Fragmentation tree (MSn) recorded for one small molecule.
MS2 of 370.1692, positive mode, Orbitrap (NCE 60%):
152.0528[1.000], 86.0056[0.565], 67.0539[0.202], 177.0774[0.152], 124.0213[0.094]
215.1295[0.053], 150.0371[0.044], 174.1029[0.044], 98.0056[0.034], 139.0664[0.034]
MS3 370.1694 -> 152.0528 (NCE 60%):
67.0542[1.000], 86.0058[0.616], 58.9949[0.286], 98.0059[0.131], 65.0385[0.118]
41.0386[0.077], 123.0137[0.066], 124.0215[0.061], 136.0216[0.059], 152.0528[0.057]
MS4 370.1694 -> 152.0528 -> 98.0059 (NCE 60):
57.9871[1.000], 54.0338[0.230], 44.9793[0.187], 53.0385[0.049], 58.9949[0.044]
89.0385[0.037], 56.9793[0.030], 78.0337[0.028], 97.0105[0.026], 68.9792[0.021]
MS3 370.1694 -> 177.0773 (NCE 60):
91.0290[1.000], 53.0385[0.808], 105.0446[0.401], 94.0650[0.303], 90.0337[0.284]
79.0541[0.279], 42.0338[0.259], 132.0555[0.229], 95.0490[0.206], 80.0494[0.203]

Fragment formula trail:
C19H24N5OS+ -(C11H14N4O)-> C8H10NS+ -(C4H6)-> C4H4NS+
C19H24N5OS+ -(C11H15NS)-> C8H9N4O+
1. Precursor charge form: [M+H]+
2. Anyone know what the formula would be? C19H23N5OS
3. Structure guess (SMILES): Cc1cc(C(=O)NC2(c3nccs3)CCCC2)c2cnn(C(C)C)c2n1
4. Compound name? 6-methyl-1-(propan-2-yl)-N-[1-(1,3-thiazol-2-yl)cyclopentyl]-1H-pyrazolo[3,4-b]pyridine-4-carboxamide
